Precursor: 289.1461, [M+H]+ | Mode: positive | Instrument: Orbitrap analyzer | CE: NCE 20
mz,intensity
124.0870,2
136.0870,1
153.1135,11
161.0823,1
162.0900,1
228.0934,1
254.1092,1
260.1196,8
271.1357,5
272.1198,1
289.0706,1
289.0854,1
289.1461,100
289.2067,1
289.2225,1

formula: C15H17FN4O
smiles: c1ccc(CC(=O)Nc2cn[nH]c2C2CCNC2)cc1F
name: 2-(3-fluorophenyl)-N-[5-(pyrrolidin-3-yl)-1H-pyrazol-4-yl]acetamide
